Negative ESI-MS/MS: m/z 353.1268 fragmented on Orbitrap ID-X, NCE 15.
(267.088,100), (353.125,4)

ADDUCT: [M-H]-
NEUTRAL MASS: 354.1346
CANDIDATE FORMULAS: C12H24Cl2N6O2 (+0.8 ppm), C11H24ClN6O3P (+1.3 ppm), C17H23ClN2O4 (-1.6 ppm), C18H24ClFN2S (+2.3 ppm); 36 CHNOPSFCl formulas within 5 ppm
FORMULA: C17H23ClN2O4
SMILES: COC(=O)CCNC(=O)C(CC(C)C)NC(=O)c1ccc(Cl)cc1
